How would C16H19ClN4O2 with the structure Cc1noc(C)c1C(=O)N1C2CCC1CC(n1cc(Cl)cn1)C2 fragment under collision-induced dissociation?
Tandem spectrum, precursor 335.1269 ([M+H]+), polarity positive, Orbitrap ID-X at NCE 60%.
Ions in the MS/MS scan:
high (> 30 %):
43.018; 82.028 [C4H4NO+]; 124.039 [C6H6NO2+]
mid (5–30 %):
110.096 [C7H12N+]
low (≤ 5 %):
93.069 [C7H9+]
